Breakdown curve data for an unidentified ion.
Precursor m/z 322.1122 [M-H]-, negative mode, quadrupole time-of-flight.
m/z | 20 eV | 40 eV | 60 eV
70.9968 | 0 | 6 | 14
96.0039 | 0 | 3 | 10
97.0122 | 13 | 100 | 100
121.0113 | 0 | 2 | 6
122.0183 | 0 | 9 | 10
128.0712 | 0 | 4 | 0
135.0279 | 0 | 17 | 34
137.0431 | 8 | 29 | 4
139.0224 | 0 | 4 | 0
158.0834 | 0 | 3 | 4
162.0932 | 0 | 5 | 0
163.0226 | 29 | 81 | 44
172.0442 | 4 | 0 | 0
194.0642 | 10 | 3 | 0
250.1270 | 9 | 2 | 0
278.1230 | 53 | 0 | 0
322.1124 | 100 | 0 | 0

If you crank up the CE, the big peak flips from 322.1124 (C16H20NO4S-) to 97.0122 (C5H5S-).
{"fragments": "278.1230 C15H20NO2S-; 194.0642 C10H12NOS-; 163.0226 C9H7OS-; 137.0431 C8H9S-; 135.0279 C8H7S-; 97.0122 C5H5S-", "formula": "C16H21NO4S", "smiles": "Cc1ccsc1C1CC1C(=O)N(CC(=O)O)C1CCOCC1"}
